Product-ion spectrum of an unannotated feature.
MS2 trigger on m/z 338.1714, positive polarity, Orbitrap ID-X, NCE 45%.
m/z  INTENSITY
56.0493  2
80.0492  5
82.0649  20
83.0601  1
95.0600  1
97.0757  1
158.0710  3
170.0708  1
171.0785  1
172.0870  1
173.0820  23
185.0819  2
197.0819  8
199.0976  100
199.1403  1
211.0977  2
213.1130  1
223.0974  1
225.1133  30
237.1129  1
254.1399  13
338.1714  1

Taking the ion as [M+H]+, the neutral mass is 338.1714 - 1.0073 = 337.1641 Da.
Only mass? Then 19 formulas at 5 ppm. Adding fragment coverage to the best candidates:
C13H24FN3O6 -2.3 ppm, 87%
C17H19N7O -2.9 ppm, 100%
C10H24N7O4P +4.1 ppm, 86%
C14H28FN3OS2 -4.9 ppm, 86%
The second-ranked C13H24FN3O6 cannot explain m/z 173.0820, whereas C17H19N7O assigns it as C9H9N4+.
In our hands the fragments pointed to C17H19N7O: -2.9 ppm, RDBE 12.
Subformula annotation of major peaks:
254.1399 C14H16N5+, loss of C3H4N2O
225.1133 C13H13N4+, loss of C4H7N3O
199.0976 C11H11N4+, loss of C6H9N3O
197.0819 C11H9N4+, loss of C6H11N3O
173.0820 C9H9N4+, loss of C8H11N3O
82.0649 C5H8N+, loss of C12H12N6O
80.0492 C5H6N+, loss of C12H14N6O
In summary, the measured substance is Cc1noc(CN2CCN(c3ccc(-c4ccccn4)nn3)CC2)n1, of composition C17H19N7O.
